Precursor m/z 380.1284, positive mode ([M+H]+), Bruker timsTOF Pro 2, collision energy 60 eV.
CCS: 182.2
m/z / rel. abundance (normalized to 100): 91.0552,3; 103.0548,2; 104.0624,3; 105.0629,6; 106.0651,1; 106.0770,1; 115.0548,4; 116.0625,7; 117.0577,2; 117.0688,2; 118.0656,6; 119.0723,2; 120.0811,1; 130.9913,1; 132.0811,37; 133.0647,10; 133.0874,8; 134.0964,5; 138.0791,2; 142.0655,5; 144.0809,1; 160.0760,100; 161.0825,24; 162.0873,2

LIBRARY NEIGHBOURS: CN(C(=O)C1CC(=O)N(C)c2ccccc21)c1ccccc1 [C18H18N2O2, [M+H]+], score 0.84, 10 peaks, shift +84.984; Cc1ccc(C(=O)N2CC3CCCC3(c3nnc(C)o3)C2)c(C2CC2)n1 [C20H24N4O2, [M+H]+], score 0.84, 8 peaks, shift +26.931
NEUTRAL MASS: 379.1202
FORMULA: C17H21N3O5S
PRECURSOR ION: C17H22N3O5S+
GROUPS: carboxylic acid, aniline nitrogen, sulfonamide, benzene ring, pyrazole
SMILES: n1cc(S(=O)(=O)N(C)c2cccc(CCC(=O)O)c2)cn1C1CCOC1
